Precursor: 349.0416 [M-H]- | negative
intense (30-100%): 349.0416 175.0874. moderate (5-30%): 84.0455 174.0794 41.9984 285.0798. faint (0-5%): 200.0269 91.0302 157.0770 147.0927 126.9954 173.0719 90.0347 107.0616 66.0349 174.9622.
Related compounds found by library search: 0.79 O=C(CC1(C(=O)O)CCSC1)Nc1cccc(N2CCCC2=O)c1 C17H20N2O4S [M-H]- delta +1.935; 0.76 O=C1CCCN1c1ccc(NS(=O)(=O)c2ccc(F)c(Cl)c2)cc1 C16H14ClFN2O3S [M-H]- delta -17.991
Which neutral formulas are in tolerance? C16H15ClN2O3S (-0.9 ppm), C12H14O12 (+1.0 ppm), C17H8ClFN6 (+1.6 ppm), C16H18Cl2F2S (+4.1 ppm); 67 CHNOPSFCl formulas within 5 ppm
Neutral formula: C16H15ClN2O3S
Assign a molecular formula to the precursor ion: C16H14ClN2O3S-
Loss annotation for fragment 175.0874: C6H3ClO2S
Structure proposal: O=C1CCCN1c1cccc(NS(=O)(=O)c2cccc(Cl)c2)c1
Which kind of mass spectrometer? Orbitrap ID-X, MSn scans merged into one pseudo-MS2
CE: NCE 20/40/60 merged
